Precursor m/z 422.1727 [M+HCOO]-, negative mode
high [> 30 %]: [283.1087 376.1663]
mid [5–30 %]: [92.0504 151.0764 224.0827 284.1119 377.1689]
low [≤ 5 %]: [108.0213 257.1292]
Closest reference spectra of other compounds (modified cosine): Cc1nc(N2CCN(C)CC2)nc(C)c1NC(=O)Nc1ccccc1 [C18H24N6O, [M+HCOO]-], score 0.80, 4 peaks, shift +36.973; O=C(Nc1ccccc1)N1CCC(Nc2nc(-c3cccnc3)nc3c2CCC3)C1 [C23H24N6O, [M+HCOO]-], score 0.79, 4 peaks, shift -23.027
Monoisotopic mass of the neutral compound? 377.1739
Composition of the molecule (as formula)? C22H23N3O3
Product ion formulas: 376.1663 C22H22N3O3-, 283.1087 C16H15N2O3-, 257.1292 C15H17N2O2-, 224.0827 C13H10N3O-, 151.0764 C9H11O2-, 92.0504 C6H6N-
Top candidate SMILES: CCCOc1ccc(Oc2ncccc2CNC(=O)Nc2ccccc2)cc1
Instrument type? Bruker timsTOF Pro 2
Which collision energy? 20 eV
Collision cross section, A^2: 212.8
